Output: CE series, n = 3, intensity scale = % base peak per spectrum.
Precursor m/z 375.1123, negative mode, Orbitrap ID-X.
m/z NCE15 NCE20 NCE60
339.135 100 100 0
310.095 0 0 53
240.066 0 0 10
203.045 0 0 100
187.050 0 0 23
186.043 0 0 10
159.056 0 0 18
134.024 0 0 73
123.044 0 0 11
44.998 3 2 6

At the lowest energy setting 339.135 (C19H19N2O4-) is the base peak; at the highest, 203.045 (C10H7N2O3-) is.
PRECURSOR_TYPE: [M+Cl]-
Determine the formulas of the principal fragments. 339.135 C19H19N2O4-; 310.095 C17H14N2O4-; 203.045 C10H7N2O3-; 186.043 C10H6N2O2-; 159.056 C9H7N2O-; 123.044 C7H7O2-
State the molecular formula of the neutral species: C19H20N2O4
Give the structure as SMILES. CCOc1ccc(-c2n[nH]c(C)c2Oc2cccc(OC)c2)c(O)c1
